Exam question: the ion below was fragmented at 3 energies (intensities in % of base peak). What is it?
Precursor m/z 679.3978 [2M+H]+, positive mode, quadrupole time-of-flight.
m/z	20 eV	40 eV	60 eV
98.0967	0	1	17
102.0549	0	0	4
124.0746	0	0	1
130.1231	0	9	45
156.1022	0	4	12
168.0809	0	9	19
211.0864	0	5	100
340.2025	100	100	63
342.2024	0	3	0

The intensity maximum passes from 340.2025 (C20H26N3O2+) at low energy to 211.0864 (C13H11N2O+) at high energy.
1. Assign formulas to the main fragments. 340.2025 C20H26N3O2+; 211.0864 C13H11N2O+; 168.0809 C12H10N+; 156.1022 C8H14NO2+; 130.1231 C7H16NO+; 98.0967 C6H12N+
2. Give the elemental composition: C20H25N3O2
3. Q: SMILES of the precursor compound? COCC1CCCN(C(=O)NCc2ccc(-c3cccnc3)cc2)C1
